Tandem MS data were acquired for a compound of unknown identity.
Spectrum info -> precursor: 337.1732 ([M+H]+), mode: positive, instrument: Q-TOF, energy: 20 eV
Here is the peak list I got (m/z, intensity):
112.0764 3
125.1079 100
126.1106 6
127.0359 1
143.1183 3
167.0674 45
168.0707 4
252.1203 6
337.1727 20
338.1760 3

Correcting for [M+H]+, the parent compound comes out at 337.1732 - 1.0073 = 336.1659 Da.
Q: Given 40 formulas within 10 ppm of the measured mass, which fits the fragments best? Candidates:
C13H20N8O3 +0.3 ppm, 92%
C13H28N4O2S2 +1.7 ppm, 92%
C18H22F2N2O2 +2.9 ppm, 94%
C12H24N4O7 +4.2 ppm, 92%
C11H19F3N8O +7.5 ppm, 94%
Coverage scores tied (C18H22F2N2O2, C11H19F3N8O); formula set to C18H22F2N2O2 (+2.9 ppm, RDBE 8).
Working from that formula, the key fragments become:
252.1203 C14H16F2NO+, loss of C4H7NO
167.0674 C10H9F2+, loss of C8H14N2O2
143.1183 C7H15N2O+, loss of C11H8F2O
125.1079 C7H13N2+, loss of C11H10F2O2
112.0764 C6H10NO+, loss of C12H13F2NO
All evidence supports C18H22F2N2O2 with the connectivity CN(CCN1CCCC1=O)C(=O)C1(c2ccc(F)cc2F)CCC1.
